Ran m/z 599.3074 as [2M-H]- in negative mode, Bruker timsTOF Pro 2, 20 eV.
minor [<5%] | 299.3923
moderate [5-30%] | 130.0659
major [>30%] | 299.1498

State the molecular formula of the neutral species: C16H20N4O2. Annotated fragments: 299.1498 C16H19N4O2-; 130.0659 C9H8N-. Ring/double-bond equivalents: 9. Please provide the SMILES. CCc1nnc(CN2Cc3ccccc3C(C(=O)O)C2)n1C.
